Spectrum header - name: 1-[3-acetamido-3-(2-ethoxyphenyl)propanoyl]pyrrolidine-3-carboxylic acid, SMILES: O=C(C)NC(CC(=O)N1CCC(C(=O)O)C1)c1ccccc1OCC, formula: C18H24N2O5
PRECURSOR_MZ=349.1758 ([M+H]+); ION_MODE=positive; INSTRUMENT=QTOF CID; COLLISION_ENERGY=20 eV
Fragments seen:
114.055 50 C5H8NO2+
116.071 4 C5H10NO2+
124.040 2 C6H6NO2+
142.050 100 C6H8NO3+
147.045 6 C9H7O2+
149.060 8 C9H9O2+
150.092 6 C9H12NO+
175.076 12 C11H11O2+
177.092 11 C11H13O2+
185.093 2 C8H13N2O3+
192.103 66 C11H14NO2+
234.113 25 C13H16NO3+
248.129 22 C14H18NO3+
290.139 31 C16H20NO4+
349.176 16 C18H25N2O5+
Ion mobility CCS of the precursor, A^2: 183.9
